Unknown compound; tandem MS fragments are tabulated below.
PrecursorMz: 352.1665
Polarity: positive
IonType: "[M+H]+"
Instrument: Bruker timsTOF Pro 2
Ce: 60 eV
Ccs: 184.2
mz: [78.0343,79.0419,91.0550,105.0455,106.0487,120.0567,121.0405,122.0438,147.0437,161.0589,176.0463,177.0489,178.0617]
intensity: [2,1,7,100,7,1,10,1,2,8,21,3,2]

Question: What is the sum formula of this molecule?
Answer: C20H21N3O3
Question: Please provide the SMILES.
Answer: CCC(C)C(C(=O)OCc1nc(-c2cccnc2)no1)c1ccccc1
